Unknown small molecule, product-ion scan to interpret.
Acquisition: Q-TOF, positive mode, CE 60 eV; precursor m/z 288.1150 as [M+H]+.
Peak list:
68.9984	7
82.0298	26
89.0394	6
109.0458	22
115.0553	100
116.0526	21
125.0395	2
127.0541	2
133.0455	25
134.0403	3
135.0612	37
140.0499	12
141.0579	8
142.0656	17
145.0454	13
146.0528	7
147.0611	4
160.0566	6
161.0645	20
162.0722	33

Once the [M+H]+ adduct is accounted for, M = 288.1150 - 1.0073 = 287.1077 Da.
29 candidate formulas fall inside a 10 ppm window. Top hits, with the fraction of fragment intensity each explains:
C12H15F2N3O3 -1.5 ppm, 79%
C15H14FN3O2 +2.5 ppm, 92%
C13H19FNO3P -3.3 ppm, 78%
C12H18FN3O2S -9.2 ppm, 77%
Formula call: C15H14FN3O2 | +2.5 ppm | RDBE 10
Annotated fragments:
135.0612 C9H8F+, loss of C6H7N3O2
133.0455 C9H6F+, loss of C6H9N3O2
109.0458 C7H6F+, loss of C8H9N3O2; fluorobenzyl
Formula C15H14FN3O2 - structure CNC(=O)c1cnc(C=Cc2ccc(C)c(F)c2)[nH]c1=O.
A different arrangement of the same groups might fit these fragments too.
